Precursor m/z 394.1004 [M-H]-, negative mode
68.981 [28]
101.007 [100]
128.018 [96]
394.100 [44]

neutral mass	395.1070
formula	C18H22ClN3O3S
groups	amide, methoxy, tertiary amine, benzene ring, morpholine, thiazole, aryl chloride
smiles	COCc1ncsc1C(=O)NCC(c1ccc(Cl)cc1)N1CCOCC1
instrument	Bruker timsTOF Pro 2
collision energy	20/40/60 eV combined
ccs	195.4
